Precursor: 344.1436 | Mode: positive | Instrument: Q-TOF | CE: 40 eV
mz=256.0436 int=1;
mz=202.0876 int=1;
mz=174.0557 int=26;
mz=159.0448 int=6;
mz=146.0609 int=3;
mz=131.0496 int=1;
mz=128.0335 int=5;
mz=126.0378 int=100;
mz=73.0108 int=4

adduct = [M+H]+
formula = C18H21N3O2S
precursor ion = C18H22N3O2S+
fragments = 174.0557 C10H8NO2+; 159.0448 C10H7O2+; 146.0609 C9H8NO+; 126.0378 C6H8NS+
smiles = Cc1csc(C(C)NC(=O)c2oc3ccccc3c2CN(C)C)n1
